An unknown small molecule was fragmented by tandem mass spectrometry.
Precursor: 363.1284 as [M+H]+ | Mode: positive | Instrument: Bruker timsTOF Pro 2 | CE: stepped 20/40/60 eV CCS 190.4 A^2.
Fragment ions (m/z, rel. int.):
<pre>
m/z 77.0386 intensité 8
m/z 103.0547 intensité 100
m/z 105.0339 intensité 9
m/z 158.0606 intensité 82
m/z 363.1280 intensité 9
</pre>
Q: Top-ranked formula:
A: C20H18N4OS
Q: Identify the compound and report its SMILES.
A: Cc1nnc(SCc2ncc(-c3ccccc3)o2)n1Cc1ccccc1
Q: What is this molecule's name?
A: 4-benzyl-3-methyl-5-{[(5-phenyl-1,3-oxazol-2-yl)methyl]sulfanyl}-4H-1,2,4-triazole
